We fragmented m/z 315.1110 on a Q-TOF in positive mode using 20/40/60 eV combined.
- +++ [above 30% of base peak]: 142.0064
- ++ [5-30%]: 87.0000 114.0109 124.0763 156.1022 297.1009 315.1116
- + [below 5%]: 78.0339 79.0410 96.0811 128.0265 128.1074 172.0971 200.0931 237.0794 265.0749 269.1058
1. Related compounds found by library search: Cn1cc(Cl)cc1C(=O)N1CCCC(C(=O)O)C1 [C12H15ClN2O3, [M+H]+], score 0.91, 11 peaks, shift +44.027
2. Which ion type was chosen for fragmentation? [M+H]+
3. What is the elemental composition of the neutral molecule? C14H19ClN2O4
4. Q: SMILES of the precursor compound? COCC1(C(=O)O)CCCN(C(=O)c2cc(Cl)cn2C)C1
